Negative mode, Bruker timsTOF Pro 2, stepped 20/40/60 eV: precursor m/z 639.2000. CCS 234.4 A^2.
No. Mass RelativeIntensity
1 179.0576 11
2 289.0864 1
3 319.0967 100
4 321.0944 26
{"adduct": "[2M-H]-", "formula": "C15H17ClN4O2", "fragments": "319.0967 C15H16ClN4O2-; 179.0576 C7H7N4O2-", "smiles": "Cc1cc(Cl)c(C(=O)NC2CCOC2c2ncn[nH]2)cc1C"}
